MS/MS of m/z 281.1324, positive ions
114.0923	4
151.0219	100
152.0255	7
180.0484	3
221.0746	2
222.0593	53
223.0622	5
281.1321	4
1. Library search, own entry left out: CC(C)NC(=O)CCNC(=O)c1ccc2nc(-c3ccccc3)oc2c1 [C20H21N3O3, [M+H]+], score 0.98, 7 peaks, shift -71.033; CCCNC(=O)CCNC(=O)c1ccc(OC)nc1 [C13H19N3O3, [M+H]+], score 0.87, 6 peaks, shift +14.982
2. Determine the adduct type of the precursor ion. [M+H]+
3. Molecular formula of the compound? C14H20N2O2S
4. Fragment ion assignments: 222.0593 C11H12NO2S+, 151.0219 C8H7OS+, 114.0923 C6H12NO+
5. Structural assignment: CSc1ccc(C(=O)NCCC(=O)NC(C)C)cc1
6. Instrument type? Bruker timsTOF Pro 2
7. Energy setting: 20 eV
8. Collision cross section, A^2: 171.9
